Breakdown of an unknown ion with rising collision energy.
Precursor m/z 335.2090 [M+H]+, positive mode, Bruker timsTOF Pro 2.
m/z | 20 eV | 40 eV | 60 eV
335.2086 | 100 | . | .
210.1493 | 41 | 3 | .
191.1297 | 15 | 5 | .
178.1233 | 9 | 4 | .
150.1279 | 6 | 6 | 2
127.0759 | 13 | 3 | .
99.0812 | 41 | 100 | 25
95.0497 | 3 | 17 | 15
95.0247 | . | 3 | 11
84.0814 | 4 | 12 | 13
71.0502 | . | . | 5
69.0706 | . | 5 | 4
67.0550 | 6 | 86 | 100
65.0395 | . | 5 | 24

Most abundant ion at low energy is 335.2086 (C17H27N4O3+); at high energy it is 67.0550 (C5H7+).
Question: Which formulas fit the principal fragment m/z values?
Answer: 210.1493 C12H20NO2+, 191.1297 C10H15N4+, 127.0759 C7H11O2+, 99.0812 C6H11O+, 95.0497 C6H7O+, 95.0247 C4H3N2O+, 84.0814 C5H10N+, 67.0550 C5H7+
Question: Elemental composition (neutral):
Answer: C17H26N4O3
Question: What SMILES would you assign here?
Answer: CNC(=O)c1ccn(C2CCCN(C(=O)C3(COC)CCC3)C2)n1
